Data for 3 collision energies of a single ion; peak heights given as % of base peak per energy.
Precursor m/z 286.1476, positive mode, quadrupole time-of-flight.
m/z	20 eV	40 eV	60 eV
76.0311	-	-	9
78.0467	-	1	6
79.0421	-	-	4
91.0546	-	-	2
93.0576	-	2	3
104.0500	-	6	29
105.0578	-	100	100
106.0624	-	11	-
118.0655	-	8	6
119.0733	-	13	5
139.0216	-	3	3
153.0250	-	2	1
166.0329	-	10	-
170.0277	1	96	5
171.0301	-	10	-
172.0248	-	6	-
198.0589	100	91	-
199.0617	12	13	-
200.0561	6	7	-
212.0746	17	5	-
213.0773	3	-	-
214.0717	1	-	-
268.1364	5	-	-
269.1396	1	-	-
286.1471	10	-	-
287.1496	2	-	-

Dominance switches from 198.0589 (C9H12NO2S+) to 105.0578 (C7H7N+) across the collision energy range.
Q: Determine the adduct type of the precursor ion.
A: [M+H]+
Q: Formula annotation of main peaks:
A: 212.0746 C10H14NO2S+, 198.0589 C9H12NO2S+, 170.0277 C7H8NO2S+, 166.0329 C8H8NOS+, 119.0733 C8H9N+, 105.0578 C7H7N+, 104.0500 C7H6N+
Q: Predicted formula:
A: C14H23NO3S
Q: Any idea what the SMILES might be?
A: S(=O)(=O)(CC)c1ccc(NCC(O)C(C)(C)C)cc1
